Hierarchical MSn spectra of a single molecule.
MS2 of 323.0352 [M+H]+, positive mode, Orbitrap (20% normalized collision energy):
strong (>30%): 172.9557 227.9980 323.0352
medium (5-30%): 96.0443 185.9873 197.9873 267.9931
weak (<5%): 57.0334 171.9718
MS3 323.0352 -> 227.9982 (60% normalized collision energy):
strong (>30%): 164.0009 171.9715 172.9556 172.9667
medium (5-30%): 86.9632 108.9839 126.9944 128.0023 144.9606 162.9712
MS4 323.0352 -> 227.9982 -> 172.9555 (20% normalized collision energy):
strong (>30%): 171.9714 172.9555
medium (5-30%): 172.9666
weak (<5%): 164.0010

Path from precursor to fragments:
C15H13Cl2N2O2+ -(C5H5NO)-> C10H8Cl2NO+ -(C3H5N)-> C7H3Cl2O+
Question: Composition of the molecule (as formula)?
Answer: C15H12Cl2N2O2
Question: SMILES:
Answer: O=C(c1ccc(Cl)cc1Cl)N1CC(Oc2ccncc2)C1
Question: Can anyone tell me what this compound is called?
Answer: 4-{[1-(2,4-dichlorobenzoyl)azetidin-3-yl]oxy}pyridine
